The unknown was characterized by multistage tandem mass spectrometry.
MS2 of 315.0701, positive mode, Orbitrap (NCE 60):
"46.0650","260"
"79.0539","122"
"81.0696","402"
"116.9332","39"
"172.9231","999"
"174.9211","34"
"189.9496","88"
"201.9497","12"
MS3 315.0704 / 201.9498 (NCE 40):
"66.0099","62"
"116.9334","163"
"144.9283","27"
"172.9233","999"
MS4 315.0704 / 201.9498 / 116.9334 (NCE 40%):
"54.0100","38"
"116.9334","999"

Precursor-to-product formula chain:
C13H20BrN2O2+, minus C7H15N gives C6H5BrNO2+, minus C3H3NO2 gives C3H2Br+
1. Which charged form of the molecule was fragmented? [M+H]+
2. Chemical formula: C13H19BrN2O2
3. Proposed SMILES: CN(C)C1(CNC(=O)c2ccc(Br)o2)CCCC1
